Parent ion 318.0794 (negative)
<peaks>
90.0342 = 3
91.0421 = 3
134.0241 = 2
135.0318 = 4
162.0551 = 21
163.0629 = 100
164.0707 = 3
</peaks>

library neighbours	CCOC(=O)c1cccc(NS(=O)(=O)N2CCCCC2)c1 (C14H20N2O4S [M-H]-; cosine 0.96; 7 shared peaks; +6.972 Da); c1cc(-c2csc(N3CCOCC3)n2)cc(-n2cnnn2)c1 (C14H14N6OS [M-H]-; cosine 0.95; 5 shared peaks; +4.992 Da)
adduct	[M-H]-
neutral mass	319.0878
formula	C16H17NO4S
fragments	163.0629 C9H9NO2-, 162.0551 C9H8NO2-, 135.0318 C7H5NO2-, 91.0421 C6H5N-, 90.0342 C6H4N-
smiles	CCOC(=O)c1cccc(NS(=O)(=O)Cc2ccccc2)c1
instrument	Orbitrap ID-X
collision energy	NCE 60
